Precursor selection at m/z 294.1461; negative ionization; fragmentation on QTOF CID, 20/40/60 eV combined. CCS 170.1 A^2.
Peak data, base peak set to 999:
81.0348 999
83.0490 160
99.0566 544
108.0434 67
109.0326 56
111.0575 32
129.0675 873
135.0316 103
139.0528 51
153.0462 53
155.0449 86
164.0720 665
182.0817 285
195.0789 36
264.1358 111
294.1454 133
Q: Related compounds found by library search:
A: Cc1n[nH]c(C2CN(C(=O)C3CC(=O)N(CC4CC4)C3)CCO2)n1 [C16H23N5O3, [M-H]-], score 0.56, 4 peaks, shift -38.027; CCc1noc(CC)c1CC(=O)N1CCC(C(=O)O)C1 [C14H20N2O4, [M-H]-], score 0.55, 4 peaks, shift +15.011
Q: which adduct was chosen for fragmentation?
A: [M-H]-
Q: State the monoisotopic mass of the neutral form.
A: 295.1532
Q: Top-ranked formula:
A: C14H21N3O4
Q: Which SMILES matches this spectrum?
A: CCc1noc(CC)c1CC(=O)N1CCOCC1C(N)=O
